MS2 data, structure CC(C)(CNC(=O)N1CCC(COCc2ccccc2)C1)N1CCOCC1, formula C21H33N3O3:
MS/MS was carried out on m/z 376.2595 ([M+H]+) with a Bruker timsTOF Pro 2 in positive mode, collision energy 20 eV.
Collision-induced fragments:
185.129 = 35 C9H17N2O2+;
192.139 = 30 C12H18NO+;
289.191 = 39 C17H25N2O2+;
376.260 = 100 C21H34N3O3+
CCS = 188.9
